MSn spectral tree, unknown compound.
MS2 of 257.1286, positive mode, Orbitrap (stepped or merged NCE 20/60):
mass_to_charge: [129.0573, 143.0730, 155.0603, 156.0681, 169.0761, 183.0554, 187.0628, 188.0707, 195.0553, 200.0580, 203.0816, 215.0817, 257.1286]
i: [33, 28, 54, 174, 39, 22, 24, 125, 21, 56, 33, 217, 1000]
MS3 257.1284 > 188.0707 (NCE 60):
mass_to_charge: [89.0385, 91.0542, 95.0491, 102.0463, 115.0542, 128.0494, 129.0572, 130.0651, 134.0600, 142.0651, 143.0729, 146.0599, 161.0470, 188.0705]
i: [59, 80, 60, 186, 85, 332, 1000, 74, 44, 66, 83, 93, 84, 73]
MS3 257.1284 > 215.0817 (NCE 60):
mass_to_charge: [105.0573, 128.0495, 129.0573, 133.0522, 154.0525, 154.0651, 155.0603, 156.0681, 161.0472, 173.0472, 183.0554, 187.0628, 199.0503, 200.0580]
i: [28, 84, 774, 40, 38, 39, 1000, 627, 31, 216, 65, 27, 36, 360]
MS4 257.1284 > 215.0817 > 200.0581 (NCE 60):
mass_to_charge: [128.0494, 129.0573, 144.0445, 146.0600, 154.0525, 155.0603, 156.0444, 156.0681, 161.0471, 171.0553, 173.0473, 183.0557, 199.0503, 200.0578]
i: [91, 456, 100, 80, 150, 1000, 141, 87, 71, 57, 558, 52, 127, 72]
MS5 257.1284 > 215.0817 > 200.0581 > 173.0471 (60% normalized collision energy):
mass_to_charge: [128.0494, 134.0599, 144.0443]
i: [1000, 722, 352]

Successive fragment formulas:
C15H17N2O2+ -(C4H7N)-> C11H10NO2+
C15H17N2O2+ -(C3H6)-> C12H11N2O2+ -(CH3)-> C11H8N2O2+ -(CHN)-> C10H7NO2+
{"adduct": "[M+H]+", "formula": "C15H16N2O2", "smiles": "COC(=O)c1ccc2nccc(N3CCCC3)c2c1"}
